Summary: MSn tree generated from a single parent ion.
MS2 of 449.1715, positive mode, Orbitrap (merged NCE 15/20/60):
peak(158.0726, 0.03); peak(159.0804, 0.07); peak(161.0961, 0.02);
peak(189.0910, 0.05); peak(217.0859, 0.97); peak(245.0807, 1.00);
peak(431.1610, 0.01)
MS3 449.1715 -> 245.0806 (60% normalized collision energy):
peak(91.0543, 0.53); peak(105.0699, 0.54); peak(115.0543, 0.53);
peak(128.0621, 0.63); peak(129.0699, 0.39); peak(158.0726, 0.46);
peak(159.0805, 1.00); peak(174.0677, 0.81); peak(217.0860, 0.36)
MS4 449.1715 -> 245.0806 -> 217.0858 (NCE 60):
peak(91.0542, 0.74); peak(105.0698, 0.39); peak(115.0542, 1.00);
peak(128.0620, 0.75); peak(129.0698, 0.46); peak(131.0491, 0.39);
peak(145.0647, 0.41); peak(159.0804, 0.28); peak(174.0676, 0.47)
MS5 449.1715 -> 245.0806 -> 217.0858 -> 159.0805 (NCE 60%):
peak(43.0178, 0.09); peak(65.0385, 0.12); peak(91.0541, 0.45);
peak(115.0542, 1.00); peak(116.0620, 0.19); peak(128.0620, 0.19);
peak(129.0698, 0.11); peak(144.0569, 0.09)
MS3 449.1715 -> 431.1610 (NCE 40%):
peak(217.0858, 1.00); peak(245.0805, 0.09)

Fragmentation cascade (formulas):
C25H25N2O6+ -(C11H12N2O2)-> C14H13O4+ -(CO)-> C13H13O3+ -(C2H2O2)-> C11H11O+
C25H25N2O6+ -(H2O)-> C25H23N2O5+
What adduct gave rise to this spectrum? [M+H]+
Write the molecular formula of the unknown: C25H24N2O6
Which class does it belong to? Organic acids and derivatives > Carboxylic acids and derivatives
Elucidated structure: COc1cc(C)cc2oc(=O)c(CC(=O)NC(Cc3c[nH]c4ccccc34)C(=O)O)c(C)c12
State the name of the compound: EiM07-29535
